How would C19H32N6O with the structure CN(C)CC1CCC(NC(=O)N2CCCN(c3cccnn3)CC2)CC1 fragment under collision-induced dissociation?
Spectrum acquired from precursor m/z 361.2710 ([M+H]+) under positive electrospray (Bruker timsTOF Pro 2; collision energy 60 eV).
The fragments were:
m/z,RelativeIntensity,Ion
81.0454,5,C4H5N2+
95.0607,5,C5H7N2+
95.0859,26,C7H11+
96.0561,7,C4H6N3+
108.0558,71,C5H6N3+
122.0717,28,C6H8N3+
134.0718,16,C7H8N3+
136.0874,100,C7H10N3+
162.1028,14,C9H12N3+
179.1294,11,C9H15N4+
183.1493,7,C10H19N2O+
205.1091,10,C10H13N4O+
CCS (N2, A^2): 179.3
